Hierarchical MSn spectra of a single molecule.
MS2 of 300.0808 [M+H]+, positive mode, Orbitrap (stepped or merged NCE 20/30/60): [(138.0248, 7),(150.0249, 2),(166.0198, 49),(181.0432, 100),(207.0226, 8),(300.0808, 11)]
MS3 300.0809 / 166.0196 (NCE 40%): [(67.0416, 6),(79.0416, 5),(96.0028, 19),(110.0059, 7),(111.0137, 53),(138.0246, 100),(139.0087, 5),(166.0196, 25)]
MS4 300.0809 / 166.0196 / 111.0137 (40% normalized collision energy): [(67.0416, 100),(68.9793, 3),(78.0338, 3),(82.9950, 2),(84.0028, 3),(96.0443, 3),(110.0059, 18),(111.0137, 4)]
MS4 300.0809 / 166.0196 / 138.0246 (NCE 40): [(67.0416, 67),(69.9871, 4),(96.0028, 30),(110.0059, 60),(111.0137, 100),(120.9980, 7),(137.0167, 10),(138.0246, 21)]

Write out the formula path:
C15H14N3O2S+, minus C8H8NO gives C7H6N2OS+, minus C2HNO gives C5H5NS+
C15H14N3O2S+, minus C8H8NO gives C7H6N2OS+, minus CO gives C6H6N2S+
formula: C15H13N3O2S
class: Benzenoids > Benzene and substituted derivatives > N-phenylureas
name: Frentizole
smiles: COc1ccc2nc(NC(=O)Nc3ccccc3)sc2c1
